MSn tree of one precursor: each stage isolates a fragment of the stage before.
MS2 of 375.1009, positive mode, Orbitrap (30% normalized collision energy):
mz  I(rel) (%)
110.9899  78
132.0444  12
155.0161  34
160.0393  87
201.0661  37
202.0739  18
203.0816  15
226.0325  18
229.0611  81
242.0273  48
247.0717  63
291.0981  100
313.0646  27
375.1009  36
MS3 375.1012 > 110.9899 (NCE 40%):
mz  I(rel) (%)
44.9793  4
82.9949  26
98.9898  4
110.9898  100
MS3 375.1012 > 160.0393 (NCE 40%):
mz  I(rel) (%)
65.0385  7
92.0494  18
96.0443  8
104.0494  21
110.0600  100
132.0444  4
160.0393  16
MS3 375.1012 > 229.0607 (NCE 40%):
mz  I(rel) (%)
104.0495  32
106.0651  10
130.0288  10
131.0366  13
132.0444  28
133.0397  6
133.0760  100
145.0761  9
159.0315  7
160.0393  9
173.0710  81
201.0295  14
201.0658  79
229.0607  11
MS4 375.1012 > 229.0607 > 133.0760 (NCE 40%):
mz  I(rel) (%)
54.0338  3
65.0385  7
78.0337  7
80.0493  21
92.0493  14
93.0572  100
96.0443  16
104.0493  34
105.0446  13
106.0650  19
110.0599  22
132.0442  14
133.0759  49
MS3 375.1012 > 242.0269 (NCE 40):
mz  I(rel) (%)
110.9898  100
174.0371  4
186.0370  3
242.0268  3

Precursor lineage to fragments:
C18H19N2O5S+ -(C13H16N2O4)-> C5H3OS+
C18H19N2O5S+ -(C9H13NO3S)-> C9H6NO2+
C18H19N2O5S+ -(C6H10O2S)-> C12H9N2O3+ -(C4O3)-> C8H9N2+
C18H19N2O5S+ -(C5H11NO3)-> C13H8NO2S+
{"adduct": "[M+H]+", "formula": "C18H18N2O5S", "smiles": "O=C(C1=C(O)C(=O)N(CCOCCO)C1c1ccccn1)c1cccs1"}
